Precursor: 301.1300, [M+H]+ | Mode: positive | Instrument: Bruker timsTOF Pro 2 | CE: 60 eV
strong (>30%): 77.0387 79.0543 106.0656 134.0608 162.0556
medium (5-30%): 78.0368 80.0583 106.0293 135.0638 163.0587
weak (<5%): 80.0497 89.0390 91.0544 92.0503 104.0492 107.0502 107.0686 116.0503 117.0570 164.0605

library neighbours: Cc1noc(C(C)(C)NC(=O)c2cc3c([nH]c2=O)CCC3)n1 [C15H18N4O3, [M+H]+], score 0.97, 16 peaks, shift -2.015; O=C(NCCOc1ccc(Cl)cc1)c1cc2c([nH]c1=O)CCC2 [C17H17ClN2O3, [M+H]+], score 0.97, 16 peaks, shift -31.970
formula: C15H16N4O3
rdbe: 10
smiles: O=C(NCc1nc(C2CC2)no1)c1cc2c([nH]c1=O)CCC2
name: N-[(3-cyclopropyl-1,2,4-oxadiazol-5-yl)methyl]-2-oxo-1H,2H,5H,6H,7H-cyclopenta[b]pyridine-3-carboxamide
